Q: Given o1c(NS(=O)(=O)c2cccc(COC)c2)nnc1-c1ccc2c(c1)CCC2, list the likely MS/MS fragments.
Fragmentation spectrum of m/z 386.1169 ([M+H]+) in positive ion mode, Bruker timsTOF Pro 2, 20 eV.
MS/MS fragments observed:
[121.065, 14%] [C8H9O+]
[145.065, 4%]
[149.072, 2%]
[185.027, 9%] [C8H9O3S+]
[191.086, 3%]
[200.082, 3%] [C11H10N3O+]
[201.090, 13%]
[219.117, 5%]
[290.128, 6%]
[354.092, 52%] [C18H16N3O3S+]
[356.091, 5%]
[386.118, 100%] [C19H20N3O4S+]
